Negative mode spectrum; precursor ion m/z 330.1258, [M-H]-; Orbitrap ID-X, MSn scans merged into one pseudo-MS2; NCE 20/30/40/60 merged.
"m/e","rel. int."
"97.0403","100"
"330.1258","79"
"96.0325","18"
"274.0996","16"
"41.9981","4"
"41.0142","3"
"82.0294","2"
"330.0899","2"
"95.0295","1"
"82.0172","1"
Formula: C17H18FN3O3
Diagnostic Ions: 41.9981 = cyanate
Smiles: Cc1cc(NC(=O)C2CCN(C(=O)c3ccccc3F)CC2)no1
Name: 1-(2-fluorobenzoyl)-N-(5-methyl-1,2-oxazol-3-yl)piperidine-4-carboxamide
